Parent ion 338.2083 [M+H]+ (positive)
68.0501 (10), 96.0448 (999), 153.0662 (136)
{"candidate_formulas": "C17H33ClFNS (+1.2 ppm), C17H27N3O4 (+2.6 ppm), C14H31N3O4S (-7.4 ppm); 25 CHNOPSFCl formulas within 10 ppm", "formula": "C17H27N3O4", "precursor_ion": "C17H28N3O4+", "fragments": "153.0662 C7H9N2O2+, 96.0448 C5H6NO+", "groups": "methoxy, tertiary amine, morpholine, pyrimidine", "smiles": "COC1CCCC1C1COCCN1Cc1cn(C)c(=O)n(C)c1=O", "instrument": "Bruker timsTOF Pro 2", "collision_energy": "60 eV", "ccs": "177.9"}
